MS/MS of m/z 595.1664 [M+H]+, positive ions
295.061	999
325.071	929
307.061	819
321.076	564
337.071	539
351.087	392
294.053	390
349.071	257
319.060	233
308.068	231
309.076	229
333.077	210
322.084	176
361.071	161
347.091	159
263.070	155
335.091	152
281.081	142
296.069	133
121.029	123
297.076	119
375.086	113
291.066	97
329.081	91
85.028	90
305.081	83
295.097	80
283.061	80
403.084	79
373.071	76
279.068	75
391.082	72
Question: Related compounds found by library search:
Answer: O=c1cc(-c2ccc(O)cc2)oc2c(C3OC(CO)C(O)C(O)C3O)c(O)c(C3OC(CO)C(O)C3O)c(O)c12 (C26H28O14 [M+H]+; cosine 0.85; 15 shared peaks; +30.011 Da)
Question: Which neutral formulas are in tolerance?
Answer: C27H30O15 (+1.1 ppm), C20H33ClF6N2O7S (-1.7 ppm), C21H31F4N2O11P (-1.7 ppm), C24H42Cl2FO5PS2 (+3.2 ppm), C25H33ClF2N2O8S (-3.9 ppm); 448 CHNOPSFCl formulas within 5 ppm
Question: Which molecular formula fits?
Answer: C27H30O15
Question: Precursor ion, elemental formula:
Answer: C27H31O15+
Question: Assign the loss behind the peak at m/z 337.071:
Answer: C8H18O9
Question: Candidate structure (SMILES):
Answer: c1cc(O)ccc1-c1coc2c(C3OC(CO)C(O)C(O)C3O)c(O)c(C3OC(CO)C(O)C(O)C3O)c(O)c2c1=O
Question: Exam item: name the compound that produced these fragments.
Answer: Paniculatin
Question: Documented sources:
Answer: Murraya paniculata, Dalbergia nitidula, Dalbergia monetaria
Question: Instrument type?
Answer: Orbitrap ID-X
Question: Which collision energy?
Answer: NCE 60%
